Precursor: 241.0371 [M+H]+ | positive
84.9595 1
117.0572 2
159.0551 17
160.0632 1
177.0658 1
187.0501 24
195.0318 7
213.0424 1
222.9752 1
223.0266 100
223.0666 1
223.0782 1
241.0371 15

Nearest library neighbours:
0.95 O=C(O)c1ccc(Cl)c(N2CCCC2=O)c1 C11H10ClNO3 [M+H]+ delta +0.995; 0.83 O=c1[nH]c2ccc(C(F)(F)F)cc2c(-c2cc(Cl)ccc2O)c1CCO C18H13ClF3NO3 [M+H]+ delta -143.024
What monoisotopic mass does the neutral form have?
240.0302
Formula:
C10H9ClN2O3
What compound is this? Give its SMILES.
O=C(O)c1ccc(Cl)c(N2CCNC2=O)c1
Name:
4-chloro-3-(2-oxoimidazolidin-1-yl)benzoic acid
MS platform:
Orbitrap ID-X
CE:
30% (normalized)
